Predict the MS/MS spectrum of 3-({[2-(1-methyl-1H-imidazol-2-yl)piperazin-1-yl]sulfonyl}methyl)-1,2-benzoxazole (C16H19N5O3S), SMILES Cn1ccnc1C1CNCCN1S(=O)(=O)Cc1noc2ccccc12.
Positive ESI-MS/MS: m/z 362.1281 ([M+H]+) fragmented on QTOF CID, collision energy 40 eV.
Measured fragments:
97.076	100	C5H9N2+
136.088	45	C7H10N3+
83.061	25	C4H7N2+
95.061	20	C5H7N2+
132.045	18	C8H6NO+
84.069	15	C4H8N2+
109.077	12	C6H9N2+
Ion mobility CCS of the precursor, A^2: 176.2
